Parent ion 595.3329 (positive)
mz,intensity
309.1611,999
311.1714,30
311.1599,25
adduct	[2M+Na]+
formula	C14H26N2O2S
instrument	Bruker timsTOF Pro 2
collision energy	60 eV
ccs	253.8
